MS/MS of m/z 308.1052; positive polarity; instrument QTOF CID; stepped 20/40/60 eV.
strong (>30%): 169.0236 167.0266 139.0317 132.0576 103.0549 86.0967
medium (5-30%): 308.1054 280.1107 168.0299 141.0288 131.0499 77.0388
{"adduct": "[M+H-NH3]+", "formula": "C16H21ClN2O3", "smiles": "CCCCN(CC(N)=O)C(=O)C1CCOc2ccc(Cl)cc21"}
